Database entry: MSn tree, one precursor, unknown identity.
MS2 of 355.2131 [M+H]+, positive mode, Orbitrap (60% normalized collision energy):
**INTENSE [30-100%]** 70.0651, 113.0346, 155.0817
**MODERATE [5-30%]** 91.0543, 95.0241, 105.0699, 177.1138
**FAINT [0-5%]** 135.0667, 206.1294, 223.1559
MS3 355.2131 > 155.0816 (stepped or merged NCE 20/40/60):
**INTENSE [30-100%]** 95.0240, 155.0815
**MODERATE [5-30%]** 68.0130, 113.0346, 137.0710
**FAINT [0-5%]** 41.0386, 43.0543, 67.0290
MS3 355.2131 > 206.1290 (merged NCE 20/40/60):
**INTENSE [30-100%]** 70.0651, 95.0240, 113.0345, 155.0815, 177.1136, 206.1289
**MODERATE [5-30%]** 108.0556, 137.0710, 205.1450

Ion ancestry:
C20H27N4O2+ -(C13H16N2)-> C7H11N2O2+
C20H27N4O2+ -(C9H11NO)-> C11H16N3O+
1. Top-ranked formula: C20H26N4O2
2. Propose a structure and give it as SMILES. CC(C)n1cnc(C(=O)NC2CCN(C(=O)CCc3ccccc3)C2)c1
3. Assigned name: N-[1-(3-phenylpropanoyl)pyrrolidin-3-yl]-1-(propan-2-yl)-1H-imidazole-4-carboxamide
